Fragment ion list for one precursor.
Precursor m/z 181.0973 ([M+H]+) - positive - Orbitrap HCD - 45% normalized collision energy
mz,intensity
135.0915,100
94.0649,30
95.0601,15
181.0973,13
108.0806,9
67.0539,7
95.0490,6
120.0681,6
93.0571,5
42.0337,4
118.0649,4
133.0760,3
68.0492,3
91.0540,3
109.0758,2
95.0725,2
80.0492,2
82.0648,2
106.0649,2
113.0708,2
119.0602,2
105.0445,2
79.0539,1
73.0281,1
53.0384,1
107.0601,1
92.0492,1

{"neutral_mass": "180.0899", "precursor_ion": "C9H13N2O2+", "formula": "C9H12N2O2", "groups": "carboxylic acid; pyrazole", "smiles": "Cn1ncc2c1CC(C(=O)O)CC2"}
